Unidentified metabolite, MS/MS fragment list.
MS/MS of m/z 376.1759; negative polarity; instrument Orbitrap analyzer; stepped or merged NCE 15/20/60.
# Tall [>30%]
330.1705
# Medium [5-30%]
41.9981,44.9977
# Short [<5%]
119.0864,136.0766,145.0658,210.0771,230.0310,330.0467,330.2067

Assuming [M+HCOO]-, what neutral mass results? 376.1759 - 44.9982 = 331.1777 Da.
Candidates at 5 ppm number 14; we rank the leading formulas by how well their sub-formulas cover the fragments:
C14H26ClN5O2 +0.6 ppm, 96%
C13H26N5O3P +1.1 ppm, 96%
C19H25NO4 -2.0 ppm, 96%
Candidate C19H25NO4 preferred (-2.0 ppm, RDBE 8); candidates such as C14H26ClN5O2 achieve the same coverage only with more heteroatom kinds.
Annotated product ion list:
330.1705 C19H24NO4-, loss of formic acid from the adduct (CH2O2)
119.0864 C9H11-, loss of C11H15NO6
44.9977 CHO2-, loss of C19H25NO4
41.9981 CNO-, loss of C19H26O5; cyanate
Observed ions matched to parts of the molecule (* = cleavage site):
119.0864 *Cc1ccccc1CC
Taken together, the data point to O1CCC(NC(=O)Cc2ccccc2CC)CC12CC(C(=O)O)C2 (C19H25NO4).
